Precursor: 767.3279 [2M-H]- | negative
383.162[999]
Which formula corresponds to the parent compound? C21H24N2O5
MS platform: Bruker timsTOF Pro 2
CE: 20 eV
CCS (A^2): 273.0
